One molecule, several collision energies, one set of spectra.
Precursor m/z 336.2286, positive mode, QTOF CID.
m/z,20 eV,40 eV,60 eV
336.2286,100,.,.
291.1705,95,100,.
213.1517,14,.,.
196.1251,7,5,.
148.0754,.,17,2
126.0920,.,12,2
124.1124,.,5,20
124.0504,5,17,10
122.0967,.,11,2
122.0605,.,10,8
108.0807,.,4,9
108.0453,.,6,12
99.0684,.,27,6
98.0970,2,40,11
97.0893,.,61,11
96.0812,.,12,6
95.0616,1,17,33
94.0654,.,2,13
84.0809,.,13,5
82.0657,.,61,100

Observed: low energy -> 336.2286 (C18H30N3O3+) base peak; high energy -> 82.0657 (C5H8N+) base peak.
ADDUCT: [M+H]+
FORMULA: C18H29N3O3
SMILES: C(O)(COc1ccc(NC(C)=O)cc1)CN1CCC(C)(N(C)C)C1
